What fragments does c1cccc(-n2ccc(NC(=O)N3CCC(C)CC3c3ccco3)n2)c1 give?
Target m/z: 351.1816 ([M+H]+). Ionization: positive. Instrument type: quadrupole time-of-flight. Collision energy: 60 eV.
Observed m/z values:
high (above 30% of base peak): m/z 186.0672	81.0336	77.0387	91.0545	143.0610	116.0499	118.0657
mid (5-30%): m/z 84.0811
Ion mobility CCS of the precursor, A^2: 188.0
